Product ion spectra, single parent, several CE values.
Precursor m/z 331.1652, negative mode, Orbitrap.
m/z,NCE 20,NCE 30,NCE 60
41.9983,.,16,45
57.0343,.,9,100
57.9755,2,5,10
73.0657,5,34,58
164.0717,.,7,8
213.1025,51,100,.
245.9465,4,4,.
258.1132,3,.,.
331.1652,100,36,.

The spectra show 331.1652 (C18H23N2O4-) as the strongest signal at low energy, with 57.0343 (C3H5O-) taking its place at high energy.
- Selected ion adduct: [M-H]-
- Which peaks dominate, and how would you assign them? 213.1025 C13H13N2O-; 73.0657 C4H9O-; 57.0343 C3H5O-; 41.9983 CNO-
- Determine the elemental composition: C18H24N2O4
- What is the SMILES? CC(C)(C)OC(=O)N1CC2CC1C(C(=O)O)N2Cc1ccccc1
